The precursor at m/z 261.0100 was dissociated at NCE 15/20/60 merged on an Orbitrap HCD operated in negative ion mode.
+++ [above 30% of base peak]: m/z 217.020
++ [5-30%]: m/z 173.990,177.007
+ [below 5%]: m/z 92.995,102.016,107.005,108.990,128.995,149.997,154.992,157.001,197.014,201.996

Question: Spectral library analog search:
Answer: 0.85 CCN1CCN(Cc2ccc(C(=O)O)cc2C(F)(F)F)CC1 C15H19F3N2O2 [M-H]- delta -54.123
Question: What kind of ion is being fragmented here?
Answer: [M-H]-
Question: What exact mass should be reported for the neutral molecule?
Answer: 262.0177
Question: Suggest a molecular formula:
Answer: C7H4F6N2O2
Question: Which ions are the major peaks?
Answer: 217.020 C6H3F6N2-; 197.014 C6H2F5N2-; 177.007 C6HF4N2-
Question: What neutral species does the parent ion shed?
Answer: CO2 (carbon dioxide) to 217.020
Question: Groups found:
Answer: carboxylic acid; pyrazole; trifluoromethyl
Question: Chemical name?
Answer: 1-methyl-3,5-bis(trifluoromethyl)-1H-pyrazole-4-carboxylic acid
Question: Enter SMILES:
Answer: Cn1nc(C(F)(F)F)c(C(=O)O)c1C(F)(F)F
